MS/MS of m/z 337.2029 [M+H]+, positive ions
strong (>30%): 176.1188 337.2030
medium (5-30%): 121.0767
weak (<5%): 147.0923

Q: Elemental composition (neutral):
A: C20H24N4O
Q: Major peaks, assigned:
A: 176.1188 C10H14N3+; 147.0923 C9H11N2+; 121.0767 C7H9N2+
Q: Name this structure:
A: 2-[4-(pyridin-2-yl)piperazin-1-yl]-1-(1,2,3,4-tetrahydroquinolin-1-yl)ethan-1-one
Q: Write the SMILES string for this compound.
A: O=C(CN1CCN(c2ccccn2)CC1)N1CCCc2ccccc21
Q: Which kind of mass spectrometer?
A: Bruker timsTOF Pro 2
Q: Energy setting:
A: 20 eV
Q: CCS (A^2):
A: 186.5
